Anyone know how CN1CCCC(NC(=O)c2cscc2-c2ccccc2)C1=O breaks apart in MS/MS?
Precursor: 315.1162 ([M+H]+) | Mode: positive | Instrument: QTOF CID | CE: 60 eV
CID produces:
low [<5%]:
158.0193
mid [5-30%]:
159.0273 / 187.0220
high [>30%]:
115.0553
Collision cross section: 167.6
